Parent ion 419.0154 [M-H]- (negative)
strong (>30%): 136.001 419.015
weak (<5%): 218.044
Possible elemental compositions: C16H12F4N2O3S2 (+0.3 ppm), C14H9N6O8P (+1.7 ppm), C19H3F3N6O3 (+1.9 ppm), C14H19Cl2FO7S (+3.4 ppm); 167 CHNOPSFCl formulas within 5 ppm
Top-ranked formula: C16H12F4N2O3S2
Major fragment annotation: 136.001 C4HF3NO-
Identify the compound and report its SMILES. Cc1cc(F)ccc1NS(=O)(=O)c1cc(-c2cc(C(F)(F)F)on2)sc1C
Instrument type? Orbitrap ID-X
Energy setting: 20% (normalized)
